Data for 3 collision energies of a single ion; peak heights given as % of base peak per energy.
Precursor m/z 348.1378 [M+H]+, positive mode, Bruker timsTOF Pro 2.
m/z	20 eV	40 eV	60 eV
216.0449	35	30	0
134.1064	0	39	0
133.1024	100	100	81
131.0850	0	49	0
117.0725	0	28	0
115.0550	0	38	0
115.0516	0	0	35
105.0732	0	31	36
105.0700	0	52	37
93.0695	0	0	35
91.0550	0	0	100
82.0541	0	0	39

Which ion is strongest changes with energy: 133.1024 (C10H13+) at the low end, 91.0550 (C7H7+) at the high end.
1. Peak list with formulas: 133.1024 C10H13+; 131.0850 C10H11+; 115.0550 C9H7+; 105.0700 C8H9+; 93.0695 C7H9+; 91.0550 C7H7+
2. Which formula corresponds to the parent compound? C17H21N3O3S
3. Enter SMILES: Cc1ccc(C(C)NC(=O)Nc2cc(S(C)(=O)=O)ccn2)cc1C
